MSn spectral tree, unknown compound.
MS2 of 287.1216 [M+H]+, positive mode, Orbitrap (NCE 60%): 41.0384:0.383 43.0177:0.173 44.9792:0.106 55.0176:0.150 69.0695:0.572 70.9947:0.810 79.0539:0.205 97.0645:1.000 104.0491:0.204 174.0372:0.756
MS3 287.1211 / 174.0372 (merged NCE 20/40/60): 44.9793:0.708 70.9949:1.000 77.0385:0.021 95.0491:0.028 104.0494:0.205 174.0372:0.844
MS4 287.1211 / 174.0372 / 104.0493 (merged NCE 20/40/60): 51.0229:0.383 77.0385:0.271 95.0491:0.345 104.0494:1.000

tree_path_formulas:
C16H19N2OS+, minus C6H11NO gives C10H8NS+
Formula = C16H18N2OS
Smiles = CC1(C)CC1C(=O)NCc1csc(-c2ccccc2)n1
